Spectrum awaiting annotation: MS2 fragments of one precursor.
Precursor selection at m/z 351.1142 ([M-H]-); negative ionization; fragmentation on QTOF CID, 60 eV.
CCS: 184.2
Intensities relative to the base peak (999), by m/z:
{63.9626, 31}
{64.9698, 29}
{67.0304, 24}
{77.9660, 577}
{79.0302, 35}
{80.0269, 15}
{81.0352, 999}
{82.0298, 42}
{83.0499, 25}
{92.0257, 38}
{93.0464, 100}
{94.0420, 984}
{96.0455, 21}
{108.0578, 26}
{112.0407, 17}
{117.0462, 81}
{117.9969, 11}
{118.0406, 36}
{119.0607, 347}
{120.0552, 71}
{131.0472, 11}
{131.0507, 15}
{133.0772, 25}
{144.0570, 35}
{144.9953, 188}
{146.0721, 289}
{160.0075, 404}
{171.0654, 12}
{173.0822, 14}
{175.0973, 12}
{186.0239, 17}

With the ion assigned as [M-H]-, the free molecule has mass 351.1142 + 1.0073 = 352.1215.
88 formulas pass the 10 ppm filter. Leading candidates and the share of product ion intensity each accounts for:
C14H18FN6O2P +0.5 ppm, 99%
C12H21FN4O5S -0.5 ppm, 99%
C14H25ClN2O4S -2.5 ppm, 98%
C15H20N4O4S +2.7 ppm, 100%
m/z 63.9626 cannot arise from C14H18FN6O2P, but from C15H20N4O4S it is readily O2S-.
Record: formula C15H20N4O4S; mass accuracy +2.7 ppm; RDBE 8; chosen by fragment support.
Product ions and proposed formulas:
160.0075 C5H6NO3S-, loss of C10H13N3O
146.0721 C8H8N3-, loss of C7H11NO4S
144.9953 C5H5O3S-, loss of C10H14N4O
119.0607 C7H7N2-, loss of C8H12N2O4S
94.0420 C4H4N3-, loss of C11H15NO4S
81.0352 C5H5O-, loss of C10H14N4O3S
77.9660 NO2S-, loss of C15H19N3O2
Substructure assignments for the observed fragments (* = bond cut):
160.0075 *NS(=O)(=O)c1ccc(C)o1
146.0721 *C1CC(*)N(c2ccncn2)C1
144.9953 *S(=O)(=O)c1ccc(C)o1
94.0420 *N(*)c1ccncn1
Structure: COC1CC(CNS(=O)(=O)c2ccc(C)o2)N(c2ccncn2)C1 (C15H20N4O4S).
